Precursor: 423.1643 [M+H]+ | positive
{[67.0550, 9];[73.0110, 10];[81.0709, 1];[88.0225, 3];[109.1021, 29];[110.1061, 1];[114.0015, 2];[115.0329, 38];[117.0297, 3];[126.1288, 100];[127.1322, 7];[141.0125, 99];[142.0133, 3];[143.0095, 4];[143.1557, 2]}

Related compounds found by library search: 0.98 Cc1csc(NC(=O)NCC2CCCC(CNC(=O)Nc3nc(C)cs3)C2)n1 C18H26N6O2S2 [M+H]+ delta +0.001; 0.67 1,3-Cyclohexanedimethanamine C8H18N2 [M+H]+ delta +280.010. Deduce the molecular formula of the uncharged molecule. C18H26N6O2S2. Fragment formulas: 141.0125 C5H5N2OS+; 126.1288 C8H16N+; 115.0329 C4H7N2S+; 109.1021 C8H13+; 67.0550 C5H7+. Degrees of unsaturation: 9. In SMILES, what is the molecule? Cc1cnc(NC(=O)NCC2CCCC(CNC(=O)Nc3ncc(C)s3)C2)s1. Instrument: Bruker timsTOF Pro 2. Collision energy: 60 eV. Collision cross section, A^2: 203.7.
